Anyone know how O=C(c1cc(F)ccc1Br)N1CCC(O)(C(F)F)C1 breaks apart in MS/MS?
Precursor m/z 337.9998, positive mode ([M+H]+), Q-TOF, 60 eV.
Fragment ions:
Dominant: 200.9406; 172.9401 [C6H3BrF+]. Intermediate: 94.0217 [C6H3F+]. Minor: 202.9309; 201.9390; 152.9342; 112.0323; 74.0151 [C6H2+].
